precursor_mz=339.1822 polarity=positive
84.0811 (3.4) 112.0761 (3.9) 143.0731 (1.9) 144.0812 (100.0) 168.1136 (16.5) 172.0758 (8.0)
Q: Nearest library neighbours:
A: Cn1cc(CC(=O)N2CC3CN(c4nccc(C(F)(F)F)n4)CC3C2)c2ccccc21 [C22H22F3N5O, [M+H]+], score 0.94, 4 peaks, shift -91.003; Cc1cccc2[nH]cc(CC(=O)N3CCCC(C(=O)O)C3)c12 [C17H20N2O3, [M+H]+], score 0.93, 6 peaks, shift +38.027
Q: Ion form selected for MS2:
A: [M+H]+
Q: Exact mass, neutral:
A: 338.1743
Q: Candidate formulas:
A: C16H23FN4O3 (-1.5 ppm), C19H22N4O2 (+1.9 ppm), C13H24F2N4O4 (-4.8 ppm), C11H27ClN8S (-5.5 ppm), C14H22F4N4O (+5.8 ppm); 39 CHNOPSFCl formulas within 10 ppm
Q: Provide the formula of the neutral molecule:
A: C19H22N4O2
Q: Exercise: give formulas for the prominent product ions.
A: 172.0758 C11H10NO+; 168.1136 C8H14N3O+; 144.0812 C10H10N+; 112.0761 C6H10NO+; 84.0811 C5H10N+
Q: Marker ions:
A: 84.0811 = tetrahydropyridinium (piperidine type)
Q: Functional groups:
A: amide; benzene ring; indole; piperidine
Q: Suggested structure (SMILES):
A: Cc1noc(C2CCN(C(=O)Cc3c[nH]c4cccc(C)c34)CC2)n1
Q: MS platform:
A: Bruker timsTOF Pro 2
Q: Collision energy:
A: 40 eV
Q: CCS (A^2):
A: 185.2
